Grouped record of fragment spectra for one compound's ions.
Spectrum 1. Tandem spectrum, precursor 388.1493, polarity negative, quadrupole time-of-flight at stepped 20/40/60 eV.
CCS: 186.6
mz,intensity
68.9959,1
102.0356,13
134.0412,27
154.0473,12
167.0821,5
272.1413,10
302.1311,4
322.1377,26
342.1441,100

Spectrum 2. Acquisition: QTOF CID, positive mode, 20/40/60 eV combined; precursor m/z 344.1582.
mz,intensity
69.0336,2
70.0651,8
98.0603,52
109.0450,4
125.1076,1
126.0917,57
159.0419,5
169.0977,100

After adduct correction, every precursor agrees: 343.1511 from 388.1493 as [M+HCOO]-; 343.1509 from 344.1582 as [M+H]+.
formula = C16H20F3N3O2
fragments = from the [M+H]+ precursor, 169.0977 C8H13N2O2+; 159.0419 C8H6F3+; 126.0917 C7H12NO+; 98.0603 C5H8NO+; 70.0651 C4H8N+
name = 3-[3-(2-oxopyrrolidin-1-yl)propyl]-1-(2,2,2-trifluoro-1-phenylethyl)urea
smiles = c1ccc(C(NC(=O)NCCCN2CCCC2=O)C(F)(F)F)cc1
